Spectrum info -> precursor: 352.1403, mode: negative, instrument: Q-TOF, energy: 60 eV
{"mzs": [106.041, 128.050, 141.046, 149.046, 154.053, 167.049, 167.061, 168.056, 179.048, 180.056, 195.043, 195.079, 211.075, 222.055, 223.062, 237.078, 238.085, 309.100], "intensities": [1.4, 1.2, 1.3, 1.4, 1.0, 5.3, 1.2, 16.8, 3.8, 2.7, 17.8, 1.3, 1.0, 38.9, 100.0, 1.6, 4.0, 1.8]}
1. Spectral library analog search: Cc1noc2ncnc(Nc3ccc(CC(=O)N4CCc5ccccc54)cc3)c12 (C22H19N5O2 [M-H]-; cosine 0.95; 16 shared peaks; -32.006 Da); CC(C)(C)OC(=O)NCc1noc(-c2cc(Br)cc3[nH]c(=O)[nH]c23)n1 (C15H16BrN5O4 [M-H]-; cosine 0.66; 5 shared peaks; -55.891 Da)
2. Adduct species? [M-H]-
3. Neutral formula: C18H19N5O3
4. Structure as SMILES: Cc1noc2ncnc(Nc3ccc(CC(=O)N4CCOCC4)cc3)c12
5. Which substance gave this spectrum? 2-[4-({3-methyl-[1,2]oxazolo[5,4-d]pyrimidin-4-yl}amino)phenyl]-1-(morpholin-4-yl)ethan-1-one
